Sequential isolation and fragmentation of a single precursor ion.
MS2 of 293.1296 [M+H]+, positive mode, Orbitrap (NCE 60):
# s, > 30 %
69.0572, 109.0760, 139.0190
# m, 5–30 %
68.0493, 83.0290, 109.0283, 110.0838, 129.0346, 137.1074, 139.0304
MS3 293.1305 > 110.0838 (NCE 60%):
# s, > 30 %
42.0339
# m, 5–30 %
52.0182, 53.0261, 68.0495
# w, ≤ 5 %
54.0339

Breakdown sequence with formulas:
C15H18FN2O3+ -(C9H8FO3)-> C6H10N2+
formula: C15H17FN2O3
smiles: Cc1n[nH]c(C)c1CCCOc1cc(C(=O)O)ccc1F
name: Acoramidis
